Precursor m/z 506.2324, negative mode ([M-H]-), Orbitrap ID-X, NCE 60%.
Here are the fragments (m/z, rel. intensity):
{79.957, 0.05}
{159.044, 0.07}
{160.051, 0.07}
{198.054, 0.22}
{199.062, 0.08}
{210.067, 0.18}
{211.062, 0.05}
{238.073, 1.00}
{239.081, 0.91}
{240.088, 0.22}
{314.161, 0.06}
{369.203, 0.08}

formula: C26H30FN7O3
smiles: C(COc1ccc2c(Nc3cc(CC(=O)Nc4cccc(F)c4)[nH]n3)ncnc2c1)CN(CC)CCO
name: barasertib-HQPA
